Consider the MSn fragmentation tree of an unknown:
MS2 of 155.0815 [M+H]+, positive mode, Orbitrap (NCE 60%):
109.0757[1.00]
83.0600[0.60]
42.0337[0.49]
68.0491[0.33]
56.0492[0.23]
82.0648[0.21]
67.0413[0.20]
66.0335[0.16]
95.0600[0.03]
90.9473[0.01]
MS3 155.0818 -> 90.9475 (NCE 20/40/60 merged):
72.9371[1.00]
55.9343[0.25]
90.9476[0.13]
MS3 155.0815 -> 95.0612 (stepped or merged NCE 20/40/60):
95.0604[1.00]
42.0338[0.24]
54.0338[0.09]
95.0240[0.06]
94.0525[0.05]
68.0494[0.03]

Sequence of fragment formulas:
C7H11N2O2+ -(C2H4O2)-> C5H7N2+
Which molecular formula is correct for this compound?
C7H10N2O2
SMILES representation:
Cc1ccnn1C(C)C(=O)O
